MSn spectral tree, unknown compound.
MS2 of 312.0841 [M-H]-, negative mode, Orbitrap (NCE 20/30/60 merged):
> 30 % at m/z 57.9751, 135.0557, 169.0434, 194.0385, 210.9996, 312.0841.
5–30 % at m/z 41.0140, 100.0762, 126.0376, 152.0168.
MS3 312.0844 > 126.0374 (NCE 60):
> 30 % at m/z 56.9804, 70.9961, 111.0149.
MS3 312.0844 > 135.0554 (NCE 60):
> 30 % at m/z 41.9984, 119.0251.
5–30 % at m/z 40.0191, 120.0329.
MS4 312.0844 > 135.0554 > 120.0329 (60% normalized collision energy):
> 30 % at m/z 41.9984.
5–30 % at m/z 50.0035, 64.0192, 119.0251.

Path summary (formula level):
C13H18N3O2S2- -(C7H10N2O2S)-> C6H8NS-
{"formula": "C13H19N3O2S2", "smiles": "NC(=O)c1c(NC(=S)NC(=O)CC(C)C)sc(C)c1C"}
